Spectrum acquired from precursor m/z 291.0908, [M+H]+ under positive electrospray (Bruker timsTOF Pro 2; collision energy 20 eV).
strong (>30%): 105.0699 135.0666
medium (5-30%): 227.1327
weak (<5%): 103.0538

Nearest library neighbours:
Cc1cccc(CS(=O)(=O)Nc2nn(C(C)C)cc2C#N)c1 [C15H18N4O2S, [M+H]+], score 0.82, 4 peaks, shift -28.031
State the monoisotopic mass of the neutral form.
290.0837
Formulas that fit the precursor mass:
C13H14N4O2S (-0.8 ppm), C13H11F5N2 (-2.5 ppm), C8H17F2N2O5P (-2.7 ppm), C8H14F4N4OS (+3.7 ppm), C7H20Cl2N6S (-4.1 ppm); 49 CHNOPSFCl formulas within 10 ppm
Best-fit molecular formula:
C13H14N4O2S
Fragment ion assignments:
105.0699 C8H9+; 103.0538 C8H7+
Predicted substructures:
nitrile, sulfonamide, benzene ring, pyrazole
Connectivity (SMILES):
Cc1cccc(CS(=O)(=O)Nc2[nH]nc(C)c2C#N)c1
